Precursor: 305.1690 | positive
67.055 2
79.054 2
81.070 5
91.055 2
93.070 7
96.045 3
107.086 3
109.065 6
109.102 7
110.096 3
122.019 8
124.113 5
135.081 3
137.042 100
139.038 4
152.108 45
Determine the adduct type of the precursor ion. [M+H]+. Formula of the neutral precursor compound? C17H24N2OS. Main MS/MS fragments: 152.108 C9H14NO+, 137.042 C8H9S+, 122.019 C7H6S+. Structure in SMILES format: CSc1ccc(CNC(=O)CC2CC3CCC(C2)N3)cc1. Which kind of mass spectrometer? Bruker timsTOF Pro 2. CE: 40 eV. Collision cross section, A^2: 180.1.
